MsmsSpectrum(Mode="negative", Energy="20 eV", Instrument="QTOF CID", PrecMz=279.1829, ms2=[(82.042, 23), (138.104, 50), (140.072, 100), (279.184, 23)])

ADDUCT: [M-H]-
NEUTRAL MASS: 280.1899
FORMULA: C14H24N4O2
NAME: 3-(1-tert-butyl-1H-pyrazol-5-yl)-1-(2-hydroxycyclohexyl)urea
SMILES: CC(C)(C)n1nccc1NC(=O)NC1CCCCC1O
